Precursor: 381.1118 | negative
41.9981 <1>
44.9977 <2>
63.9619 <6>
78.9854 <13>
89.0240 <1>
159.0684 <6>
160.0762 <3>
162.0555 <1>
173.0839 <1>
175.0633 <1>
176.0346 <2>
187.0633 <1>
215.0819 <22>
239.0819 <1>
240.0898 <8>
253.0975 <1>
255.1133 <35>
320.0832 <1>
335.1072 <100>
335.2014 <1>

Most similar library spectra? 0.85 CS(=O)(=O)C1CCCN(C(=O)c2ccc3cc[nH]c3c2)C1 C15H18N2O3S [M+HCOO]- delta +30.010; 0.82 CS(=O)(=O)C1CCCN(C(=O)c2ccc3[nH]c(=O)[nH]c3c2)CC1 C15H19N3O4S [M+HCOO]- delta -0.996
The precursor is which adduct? [M+HCOO]-
Proposed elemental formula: C16H20N2O4S
Losses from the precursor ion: CH2O2 (formic acid from the adduct) to 335.1072
Q: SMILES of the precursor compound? CC1(C)C(=O)Nc2ccc(C(=O)N3CCC(S(C)(=O)=O)C3)cc21
MS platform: Orbitrap ID-X
CE: NCE 15/20/60 merged
